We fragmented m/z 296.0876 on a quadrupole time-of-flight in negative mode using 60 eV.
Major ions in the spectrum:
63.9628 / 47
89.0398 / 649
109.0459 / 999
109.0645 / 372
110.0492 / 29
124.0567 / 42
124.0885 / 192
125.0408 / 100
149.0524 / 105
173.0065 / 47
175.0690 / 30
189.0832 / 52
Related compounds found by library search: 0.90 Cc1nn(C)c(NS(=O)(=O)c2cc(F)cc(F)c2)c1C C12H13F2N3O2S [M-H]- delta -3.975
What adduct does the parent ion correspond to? [M-H]-
Candidate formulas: C7H15F4N3O5 (+0.3 ppm), C13H16FN3O2S (+0.5 ppm), C12H18ClF2NO3 (+1.8 ppm), C8H16F5N3OS (+4.9 ppm), C18H16ClNO (+9.5 ppm); 34 CHNOPSFCl formulas within 10 ppm
Q: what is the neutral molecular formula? C13H16FN3O2S
Formula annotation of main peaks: 124.0885 C6H10N3-, 109.0459 C7H6F-, 89.0398 C7H5-, 63.9628 O2S-
Propose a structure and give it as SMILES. Cc1ccc(S(=O)(=O)Nc2c(C)c(C)nn2C)cc1F
